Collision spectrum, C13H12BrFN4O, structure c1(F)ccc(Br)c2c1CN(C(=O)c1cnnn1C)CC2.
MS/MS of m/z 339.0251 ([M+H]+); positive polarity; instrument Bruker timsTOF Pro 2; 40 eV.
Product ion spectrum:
TALL: [134.053 [C9H7F+] 139.062 [C5H7N4O+] 177.059 339.026 [C13H13BrFN4O+]]
MEDIUM: [150.048 212.971 [C9H7BrF+] 227.982 [C9H8BrFN+] 255.977 [C10H8BrFNO+]]
SHORT: [133.046 [C9H6F+]]
